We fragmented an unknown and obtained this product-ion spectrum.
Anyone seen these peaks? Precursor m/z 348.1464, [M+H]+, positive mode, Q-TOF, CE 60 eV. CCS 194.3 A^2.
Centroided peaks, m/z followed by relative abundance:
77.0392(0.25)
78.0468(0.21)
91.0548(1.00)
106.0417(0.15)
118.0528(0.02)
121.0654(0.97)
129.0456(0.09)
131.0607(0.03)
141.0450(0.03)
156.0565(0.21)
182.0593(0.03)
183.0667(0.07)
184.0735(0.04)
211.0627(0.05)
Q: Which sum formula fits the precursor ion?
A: C19H18N5O2+
Q: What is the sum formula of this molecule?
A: C19H17N5O2
Q: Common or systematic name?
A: 4-(5-amino-4-cyano-1H-pyrazol-1-yl)-N-[(3-methoxyphenyl)methyl]benzamide
Q: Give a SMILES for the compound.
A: COc1cccc(CNC(=O)c2ccc(-n3ncc(C#N)c3N)cc2)c1
